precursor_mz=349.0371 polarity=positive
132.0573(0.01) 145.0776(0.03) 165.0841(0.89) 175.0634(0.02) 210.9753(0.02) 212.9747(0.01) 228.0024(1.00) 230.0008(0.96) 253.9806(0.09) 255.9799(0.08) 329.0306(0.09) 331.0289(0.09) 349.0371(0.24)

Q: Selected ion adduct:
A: [M+H]+
Q: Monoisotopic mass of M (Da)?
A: 348.0285
Q: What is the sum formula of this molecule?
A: C13H15BrF2N2O2
Q: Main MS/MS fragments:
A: 329.0306 C13H15BrFN2O2+; 253.9806 C10H9BrNO2+; 228.0024 C9H11BrNO+; 165.0841 C6H11F2N2O+; 145.0776 C6H10FN2O+
Q: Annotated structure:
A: CC(F)(F)CNC(=O)N1CCOc2cc(Br)ccc2C1
Q: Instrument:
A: Bruker timsTOF Pro 2
Q: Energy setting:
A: 20 eV
Q: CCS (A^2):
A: 164.9
